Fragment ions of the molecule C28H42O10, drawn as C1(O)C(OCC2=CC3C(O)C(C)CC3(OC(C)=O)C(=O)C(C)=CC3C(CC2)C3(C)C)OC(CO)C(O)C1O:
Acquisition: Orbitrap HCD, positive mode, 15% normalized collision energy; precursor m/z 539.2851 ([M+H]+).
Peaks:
121.101:16 139.112:13 161.096:6 177.091:7 199.148:5 215.143:6 225.128:7[C16H17O+] 241.159:10[C17H21O+] 243.138:9[C16H19O2+] 253.195:11[C19H25+] 269.190:12[C19H25O+] 271.206:18[C19H27O+] 281.190:47[C20H25O+] 299.201:100[C20H27O2+] 317.212:33[C20H29O3+] 377.233:27[C22H33O5+]
